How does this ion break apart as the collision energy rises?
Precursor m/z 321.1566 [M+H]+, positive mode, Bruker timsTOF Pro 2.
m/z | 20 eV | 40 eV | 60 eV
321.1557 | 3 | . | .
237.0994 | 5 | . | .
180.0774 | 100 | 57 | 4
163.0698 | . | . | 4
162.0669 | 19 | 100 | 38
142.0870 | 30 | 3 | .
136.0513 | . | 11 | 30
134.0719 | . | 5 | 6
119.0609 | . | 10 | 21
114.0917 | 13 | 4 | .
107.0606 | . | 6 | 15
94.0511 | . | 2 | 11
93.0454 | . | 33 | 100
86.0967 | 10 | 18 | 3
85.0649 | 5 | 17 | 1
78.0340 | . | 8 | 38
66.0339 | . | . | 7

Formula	C15H20N4O4
Smiles	C(COC(=O)CNC(=O)C(C)CC)n1nc2ccccn2c1=O
